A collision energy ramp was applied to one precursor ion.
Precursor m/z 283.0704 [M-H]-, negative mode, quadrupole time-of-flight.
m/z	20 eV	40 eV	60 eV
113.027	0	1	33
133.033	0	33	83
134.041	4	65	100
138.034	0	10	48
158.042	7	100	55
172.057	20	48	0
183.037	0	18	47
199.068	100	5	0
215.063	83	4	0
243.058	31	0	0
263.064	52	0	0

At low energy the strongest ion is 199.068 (C12H8FN2-), but at high energy 134.041 (C8H5FN-) outgrows it.
Q: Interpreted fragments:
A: 263.064 C13H9F2N2O2-, 243.058 C13H8FN2O2-, 215.063 C12H8FN2O-, 199.068 C12H8FN2-, 134.041 C8H5FN-, 133.033 C8H4FN-, 113.027 C8H3N-
Q: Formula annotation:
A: C13H11F3N2O2
Q: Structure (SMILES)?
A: O=C(c1cc2cc(F)ccc2[nH]1)N1CC(O)(C(F)F)C1
Q: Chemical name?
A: 3-(difluoromethyl)-1-(5-fluoro-1H-indole-2-carbonyl)azetidin-3-ol
